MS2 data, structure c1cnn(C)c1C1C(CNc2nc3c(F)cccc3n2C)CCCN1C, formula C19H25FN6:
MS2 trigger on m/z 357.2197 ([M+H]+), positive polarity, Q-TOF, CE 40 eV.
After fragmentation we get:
strong (>30%): 110.097 [C7H12N+] 178.078 [C9H9FN3+]
medium (5-30%): 95.061 [C5H7N2+] 135.092 [C8H11N2+] 149.108 [C9H13N2+] 161.108 [C10H13N2+] 166.078 [C8H9FN3+] 180.150 [C10H18N3+]
weak (<5%): 83.061 [C4H7N2+] 84.081 [C5H10N+] 133.076 [C8H9N2+] 137.052 [C7H6FN2+] 150.059 [C8H7FN2+] 192.150 [C11H18N3+] 326.178 [C18H21FN5+]
